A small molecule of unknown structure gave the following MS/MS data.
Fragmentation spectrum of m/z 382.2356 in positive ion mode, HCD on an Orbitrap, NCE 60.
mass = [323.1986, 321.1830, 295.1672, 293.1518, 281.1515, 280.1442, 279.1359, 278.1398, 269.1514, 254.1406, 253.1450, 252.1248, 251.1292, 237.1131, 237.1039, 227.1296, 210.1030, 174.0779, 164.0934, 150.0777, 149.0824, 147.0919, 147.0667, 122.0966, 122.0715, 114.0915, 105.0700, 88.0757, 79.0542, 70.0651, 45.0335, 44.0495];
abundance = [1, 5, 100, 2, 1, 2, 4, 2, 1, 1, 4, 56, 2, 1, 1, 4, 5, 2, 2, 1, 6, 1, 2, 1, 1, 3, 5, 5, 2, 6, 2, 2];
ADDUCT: [M+H]+
FORMULA: C20H27N7O
RDBE: 11
SMILES: Cc1ccc(Nc2nc(N3CCN(CCO)CC3)nc3c2cnn3C)cc1C
